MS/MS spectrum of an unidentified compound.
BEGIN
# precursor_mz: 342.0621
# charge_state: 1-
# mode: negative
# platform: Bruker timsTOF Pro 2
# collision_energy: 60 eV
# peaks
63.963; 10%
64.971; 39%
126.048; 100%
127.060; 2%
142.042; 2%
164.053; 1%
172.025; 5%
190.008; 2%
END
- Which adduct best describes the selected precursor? [M-H]-
- What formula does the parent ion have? C15H14F2NO4S-
- Fragment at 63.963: O2S-
- What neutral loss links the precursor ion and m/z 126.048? C5H8F2NO4S
- From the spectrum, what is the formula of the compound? C15H15F2NO4S
- functional_groups: carboxylic acid; sulfonamide; benzene ring
- Suggested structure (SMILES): CCN(CC(F)F)S(=O)(=O)c1cccc2c(C(=O)O)cccc12
- Identified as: 5-[(2,2-difluoroethyl)(ethyl)sulfamoyl]naphthalene-1-carboxylic acid
